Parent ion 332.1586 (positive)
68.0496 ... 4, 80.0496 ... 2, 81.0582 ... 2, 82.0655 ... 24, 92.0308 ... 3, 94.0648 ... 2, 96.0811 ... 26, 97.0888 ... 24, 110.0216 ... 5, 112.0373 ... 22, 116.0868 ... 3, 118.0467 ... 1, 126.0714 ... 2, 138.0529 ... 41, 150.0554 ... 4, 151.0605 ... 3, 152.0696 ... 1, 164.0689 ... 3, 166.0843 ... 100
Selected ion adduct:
[M+H]+
Mass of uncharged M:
331.1508
Which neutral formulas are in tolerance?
C15H20F3N3O2 (+1.7 ppm), C10H21ClF3N7 (+4.3 ppm), C15H23F2N3OS (-5.0 ppm), C21H18FN3 (+8.6 ppm), C11H27Cl2N5O2 (-8.6 ppm); 43 CHNOPSFCl formulas within 10 ppm
Determine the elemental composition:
C15H20F3N3O2
What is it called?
2-cyclobutyl-N-[1-methyl-6-(trifluoromethyl)piperidin-3-yl]-1,3-oxazole-4-carboxamide
What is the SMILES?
N(C(=O)c1coc(C2CCC2)n1)C1CCC(C(F)(F)F)N(C)C1
MS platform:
Bruker timsTOF Pro 2
Which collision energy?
60 eV
CCS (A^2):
174.8
